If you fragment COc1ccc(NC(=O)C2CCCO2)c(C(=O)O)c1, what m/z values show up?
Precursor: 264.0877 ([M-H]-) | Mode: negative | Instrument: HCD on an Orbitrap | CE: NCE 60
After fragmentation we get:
**MAJOR, >30%** 134.024
**MODERATE, 5-30%** 106.029 / 107.037 / 78.034
**MINOR, <5%** 159.032
